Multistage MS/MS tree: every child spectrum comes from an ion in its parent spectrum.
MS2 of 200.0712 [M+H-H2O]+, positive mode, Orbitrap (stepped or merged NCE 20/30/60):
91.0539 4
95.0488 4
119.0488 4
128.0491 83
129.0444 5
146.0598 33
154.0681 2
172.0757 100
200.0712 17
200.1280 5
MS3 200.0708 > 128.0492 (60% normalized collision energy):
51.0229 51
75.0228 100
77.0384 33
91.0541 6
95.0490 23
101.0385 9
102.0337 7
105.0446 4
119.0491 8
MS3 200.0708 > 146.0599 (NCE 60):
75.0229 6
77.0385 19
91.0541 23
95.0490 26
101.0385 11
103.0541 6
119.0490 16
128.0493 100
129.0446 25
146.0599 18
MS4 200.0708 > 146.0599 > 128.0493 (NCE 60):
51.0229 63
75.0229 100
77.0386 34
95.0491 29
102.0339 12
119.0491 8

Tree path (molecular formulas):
C12H10NO2+ -(C3H4O2)-> C9H6N+
C12H10NO2+ -(C3H2O)-> C9H8NO+ -(H2O)-> C9H6N+
1. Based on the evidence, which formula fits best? C12H11NO3
2. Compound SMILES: CC(C(=O)O)n1ccc2ccccc2c1=O
